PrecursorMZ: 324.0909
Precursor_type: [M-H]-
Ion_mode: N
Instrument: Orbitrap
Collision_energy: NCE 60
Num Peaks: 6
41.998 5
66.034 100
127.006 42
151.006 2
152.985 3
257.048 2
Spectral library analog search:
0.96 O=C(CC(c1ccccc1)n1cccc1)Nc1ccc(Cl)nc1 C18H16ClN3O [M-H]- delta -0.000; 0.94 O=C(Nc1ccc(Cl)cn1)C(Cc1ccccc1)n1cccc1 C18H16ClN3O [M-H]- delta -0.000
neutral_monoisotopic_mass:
325.0982
Top-ranked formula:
C18H16ClN3O
Formula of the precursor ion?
C18H15ClN3O-
Exercise: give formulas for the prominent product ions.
66.034 C4H4N-; 41.998 CNO-
Functional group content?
amide, benzene ring, pyridine, aryl chloride
Write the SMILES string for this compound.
O=C(CC(c1ccccc1)n1cccc1)Nc1ccc(Cl)cn1
